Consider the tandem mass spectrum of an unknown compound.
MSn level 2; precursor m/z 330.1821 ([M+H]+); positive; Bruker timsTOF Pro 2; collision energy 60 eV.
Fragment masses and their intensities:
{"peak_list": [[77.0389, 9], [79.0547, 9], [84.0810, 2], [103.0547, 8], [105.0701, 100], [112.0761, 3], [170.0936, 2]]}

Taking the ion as [M+H]+, the neutral mass is 330.1821 - 1.0073 = 329.1748 Da.
Elemental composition C18H23N3O3 (+2.7 ppm, RDBE 9), picked from 35 formulas within 10 ppm.
The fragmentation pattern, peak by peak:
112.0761 C6H10NO+, loss of C12H14N2O2
105.0701 C8H9+, loss of C10H15N3O3
103.0547 C8H7+, loss of C10H17N3O3
79.0547 C6H7+, loss of C12H17N3O3
77.0389 C6H5+, loss of C12H19N3O3; phenyl
Substructures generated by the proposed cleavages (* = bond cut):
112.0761 *C(=O)N1CCC(*)CC1
105.0701 *Cc1ccccc1C
103.0547 *Cc1ccccc1C
79.0547 *c1ccccc1*
This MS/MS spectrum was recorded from Cc1ccccc1CC(C)C(=O)N1CCC(c2n[nH]c(=O)o2)CC1, which has the formula C18H23N3O3.
Chiral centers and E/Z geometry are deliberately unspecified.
